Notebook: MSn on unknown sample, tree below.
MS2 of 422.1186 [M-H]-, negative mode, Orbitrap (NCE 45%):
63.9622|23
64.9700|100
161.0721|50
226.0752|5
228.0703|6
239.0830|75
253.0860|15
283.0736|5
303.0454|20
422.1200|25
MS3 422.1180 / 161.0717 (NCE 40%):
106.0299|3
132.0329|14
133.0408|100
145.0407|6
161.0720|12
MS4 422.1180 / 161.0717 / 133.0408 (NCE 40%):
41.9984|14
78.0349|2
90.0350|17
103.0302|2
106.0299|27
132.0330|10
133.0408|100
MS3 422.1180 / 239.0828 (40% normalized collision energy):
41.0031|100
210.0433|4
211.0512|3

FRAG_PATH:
C22H20N3O4S-, minus C8H9NO2S gives C14H11N2O2-
FORMULA: C22H21N3O4S
SMILES: CCN1C(=O)c2cc(S(=O)(=O)NCc3cccc(C)c3)ccc2Oc2cccnc21
